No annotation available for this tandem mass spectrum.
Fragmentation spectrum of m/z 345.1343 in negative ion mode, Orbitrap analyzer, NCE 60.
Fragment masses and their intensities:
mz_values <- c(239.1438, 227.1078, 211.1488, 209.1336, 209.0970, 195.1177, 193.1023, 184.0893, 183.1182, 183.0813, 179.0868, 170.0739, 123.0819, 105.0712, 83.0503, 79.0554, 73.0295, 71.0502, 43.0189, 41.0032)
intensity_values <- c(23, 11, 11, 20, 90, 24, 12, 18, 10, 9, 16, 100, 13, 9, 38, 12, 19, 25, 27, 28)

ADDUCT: [M-H]-
PRECURSOR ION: C19H21O6-
FRAGMENTS: 239.1438 C17H19O-; 209.0970 C15H13O-; 195.1177 C15H15-; 170.0739 C12H10O-; 83.0503 C5H7O-; 71.0502 C4H7O-; 43.0189 C2H3O-; 41.0032 C2HO-
FORMULA: C19H22O6
NP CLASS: Terpenoids; Diterpenoids
SMILES: C=C1CC23CC1C(O)CC2C12C=CC(O)C(C)(C(=O)O1)C2C3C(=O)O
NAME: Gibberellin A30
